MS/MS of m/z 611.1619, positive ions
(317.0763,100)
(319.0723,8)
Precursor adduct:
[2M+Na]+
Anyone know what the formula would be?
C14H18N2OS2
Instrument:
Bruker timsTOF Pro 2
Energy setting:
20 eV
Collision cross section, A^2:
253.7
